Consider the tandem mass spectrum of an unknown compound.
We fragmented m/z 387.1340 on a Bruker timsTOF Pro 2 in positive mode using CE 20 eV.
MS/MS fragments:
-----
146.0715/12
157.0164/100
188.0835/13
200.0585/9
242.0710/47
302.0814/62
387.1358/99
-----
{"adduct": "[M+H]+", "formula": "C18H19ClN6O2", "smiles": "Cc1c(Cl)c(C(=O)N2CCOCC2c2ncnn2-c2ccccc2)nn1C"}
